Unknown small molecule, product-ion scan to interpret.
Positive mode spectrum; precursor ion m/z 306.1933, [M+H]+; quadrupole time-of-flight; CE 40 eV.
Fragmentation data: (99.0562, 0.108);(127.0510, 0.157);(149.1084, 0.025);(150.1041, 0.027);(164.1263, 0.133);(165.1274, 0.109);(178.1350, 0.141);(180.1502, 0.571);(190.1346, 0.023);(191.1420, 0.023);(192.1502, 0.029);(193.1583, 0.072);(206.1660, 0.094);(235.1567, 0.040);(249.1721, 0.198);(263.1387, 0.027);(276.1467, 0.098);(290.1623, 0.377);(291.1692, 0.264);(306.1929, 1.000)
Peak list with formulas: 291.1692 C14H21N5O2+; 290.1623 C14H20N5O2+; 276.1467 C13H18N5O2+; 249.1721 C13H21N4O+; 180.1502 C10H18N3+; 178.1350 C10H16N3+; 127.0510 C5H7N2O2+; 99.0562 C4H7N2O+. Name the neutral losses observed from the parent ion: CH3 (a methyl radical) to 291.1692. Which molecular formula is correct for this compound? C15H23N5O2. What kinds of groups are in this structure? imide, urea, pyrimidine. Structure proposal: CC(C)c1cc(NCCN2C(=O)CNC2=O)nc(C(C)C)n1.
